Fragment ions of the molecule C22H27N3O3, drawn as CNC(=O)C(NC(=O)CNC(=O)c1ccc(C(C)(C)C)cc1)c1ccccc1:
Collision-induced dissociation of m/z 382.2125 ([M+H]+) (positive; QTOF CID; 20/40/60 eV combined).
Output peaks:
106.0655 [355] / 120.0813 [538] / 146.0732 [83] / 148.0764 [264] / 161.0969 [1000] / 165.1031 [687] / 218.1184 [153]
